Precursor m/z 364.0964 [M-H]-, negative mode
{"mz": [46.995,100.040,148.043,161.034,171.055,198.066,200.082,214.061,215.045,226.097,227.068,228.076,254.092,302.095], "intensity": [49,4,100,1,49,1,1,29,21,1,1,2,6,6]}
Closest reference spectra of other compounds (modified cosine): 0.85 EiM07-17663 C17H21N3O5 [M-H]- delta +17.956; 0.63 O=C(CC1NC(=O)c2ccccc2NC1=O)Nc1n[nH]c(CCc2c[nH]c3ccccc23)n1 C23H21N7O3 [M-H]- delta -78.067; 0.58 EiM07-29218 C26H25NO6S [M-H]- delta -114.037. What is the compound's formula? C16H19N3O5S. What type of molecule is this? Organic acids and derivatives / Carboxylic acids and derivatives. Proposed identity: EiM07-17664. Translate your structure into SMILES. S(C)CCC(NC(=O)C(C)n1c(=O)[nH]c2ccccc2c1=O)C(=O)O. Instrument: Orbitrap ID-X. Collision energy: 30% (normalized).
